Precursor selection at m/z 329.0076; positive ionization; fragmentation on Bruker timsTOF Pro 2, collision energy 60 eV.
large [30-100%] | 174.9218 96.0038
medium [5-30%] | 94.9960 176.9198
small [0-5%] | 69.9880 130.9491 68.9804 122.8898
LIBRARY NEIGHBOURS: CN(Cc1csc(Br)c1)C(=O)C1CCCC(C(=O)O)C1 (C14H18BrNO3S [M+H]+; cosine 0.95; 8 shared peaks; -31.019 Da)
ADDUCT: [M+H]+
NEUTRAL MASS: 327.9993
FORMULA: C11H13BrN4OS
PRECURSOR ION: C11H14BrN4OS+
GROUPS: amide, thiophene, aryl bromide
SMILES: CC(=O)N(C)Cc1cn(Cc2ccc(Br)s2)nn1
NAME: N-({1-[(5-bromothiophen-2-yl)methyl]-1H-1,2,3-triazol-4-yl}methyl)-N-methylacetamide
